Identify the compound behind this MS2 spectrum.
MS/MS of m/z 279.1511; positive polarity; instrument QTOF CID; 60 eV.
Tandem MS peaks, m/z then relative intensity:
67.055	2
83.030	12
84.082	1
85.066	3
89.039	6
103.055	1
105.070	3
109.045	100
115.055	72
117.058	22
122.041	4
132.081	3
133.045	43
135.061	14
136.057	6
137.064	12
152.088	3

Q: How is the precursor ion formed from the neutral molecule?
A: [M+H]+
Q: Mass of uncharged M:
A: 278.1431
Q: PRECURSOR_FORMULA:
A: C15H20FN2O2+
Q: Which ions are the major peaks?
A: 137.064 C8H8FN+; 136.057 C8H7FN+; 135.061 C9H8F+; 133.045 C9H6F+; 117.058 C8H7N+; 115.055 C9H7+; 109.045 C7H6F+
Q: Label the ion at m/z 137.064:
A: C8H8FN+
Q: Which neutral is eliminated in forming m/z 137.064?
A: C7H12NO2
Q: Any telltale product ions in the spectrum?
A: 109.045 = fluorobenzyl
Q: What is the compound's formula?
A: C15H19FN2O2
Q: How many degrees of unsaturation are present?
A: 7
Q: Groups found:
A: urea, benzene ring, aryl fluoride
Q: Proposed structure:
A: O=C(NC1CCCOC1)NC1CC1c1ccccc1F
Q: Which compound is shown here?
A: 3-[(1RS,2SR)-2-(2-fluorophenyl)cyclopropyl]-1-[(3S)-oxan-3-yl]urea
